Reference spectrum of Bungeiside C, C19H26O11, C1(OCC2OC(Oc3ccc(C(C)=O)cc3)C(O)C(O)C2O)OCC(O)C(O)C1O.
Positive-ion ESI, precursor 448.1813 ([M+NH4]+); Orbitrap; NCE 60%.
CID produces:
<mz>43.0178 73.0282 85.0281 137.0595</mz>
<h>16 2 2 100</h>
